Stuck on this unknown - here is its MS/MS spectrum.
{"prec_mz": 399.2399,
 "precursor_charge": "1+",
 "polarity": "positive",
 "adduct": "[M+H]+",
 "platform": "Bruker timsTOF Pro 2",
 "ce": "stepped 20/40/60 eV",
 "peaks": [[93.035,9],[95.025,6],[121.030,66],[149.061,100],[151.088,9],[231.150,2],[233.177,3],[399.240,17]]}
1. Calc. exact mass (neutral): 398.2318
2. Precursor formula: C22H31N4O3+
3. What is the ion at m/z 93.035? C6H5O+
4. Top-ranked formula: C22H30N4O3
5. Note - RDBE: 10
6. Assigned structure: CCOc1ccc(C(=O)N2CCC(NC(=O)c3cnn(CC(C)C)c3)CC2)cc1
